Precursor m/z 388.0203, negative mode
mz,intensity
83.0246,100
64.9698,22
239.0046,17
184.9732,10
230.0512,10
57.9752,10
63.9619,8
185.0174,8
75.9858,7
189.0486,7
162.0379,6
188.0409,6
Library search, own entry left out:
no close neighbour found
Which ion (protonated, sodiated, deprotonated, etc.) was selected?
[M-H]-
Possible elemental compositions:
C20H5F6NO (+0.1 ppm), C14H16ClN3O4S2 (+1.3 ppm), C12H4FN9O6 (+1.8 ppm), C14H11Cl2F2N5O2 (+4.6 ppm); 96 CHNOPSFCl formulas within 5 ppm
Candidate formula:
C14H16ClN3O4S2
functional_groups:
amide, alcohol, sulfonamide, benzene ring, thiazole, aryl chloride
Best-matching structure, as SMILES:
CC(=O)Nc1nc(C)c(-c2ccc(Cl)c(S(=O)(=O)NCCO)c2)s1
Identify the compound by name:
PIK-93
Which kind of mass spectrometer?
Orbitrap ID-X
Collision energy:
NCE 60%
